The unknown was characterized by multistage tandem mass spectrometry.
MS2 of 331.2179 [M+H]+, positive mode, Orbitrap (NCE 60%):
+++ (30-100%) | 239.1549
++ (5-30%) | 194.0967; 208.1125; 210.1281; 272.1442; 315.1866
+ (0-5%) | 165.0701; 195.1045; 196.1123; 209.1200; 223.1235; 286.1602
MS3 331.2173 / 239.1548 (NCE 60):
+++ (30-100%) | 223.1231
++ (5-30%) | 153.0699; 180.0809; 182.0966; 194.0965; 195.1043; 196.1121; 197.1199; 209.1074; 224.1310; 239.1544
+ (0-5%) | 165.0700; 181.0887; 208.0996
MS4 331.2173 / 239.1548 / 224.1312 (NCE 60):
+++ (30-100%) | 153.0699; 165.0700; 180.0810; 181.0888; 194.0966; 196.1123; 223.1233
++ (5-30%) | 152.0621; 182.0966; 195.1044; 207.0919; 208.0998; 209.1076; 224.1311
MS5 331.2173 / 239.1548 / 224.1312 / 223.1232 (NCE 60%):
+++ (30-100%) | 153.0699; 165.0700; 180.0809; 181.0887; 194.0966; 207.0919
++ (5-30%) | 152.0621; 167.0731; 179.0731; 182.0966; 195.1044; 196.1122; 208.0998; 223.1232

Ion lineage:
C23H27N2+, minus C7H8 gives C16H19N2+, minus CH3 gives C15H16N2+, minus H gives C15H15N2+
FORMULA	C23H26N2
SMILES	CN(C)c1ccc(C(c2ccccc2)c2ccc(N(C)C)cc2)cc1
NAME	Leucomalachite green
